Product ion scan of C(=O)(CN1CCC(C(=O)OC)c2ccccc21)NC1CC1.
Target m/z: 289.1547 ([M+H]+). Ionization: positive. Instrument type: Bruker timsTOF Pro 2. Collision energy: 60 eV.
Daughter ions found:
tall, >30%: 144.0816 | medium, 5-30%: 130.0658 143.0737 116.0578 115.0551 132.0818 91.0553 | short, <5%: 128.0523 127.0553 103.0549 133.0533 77.0397
CCS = 168.2
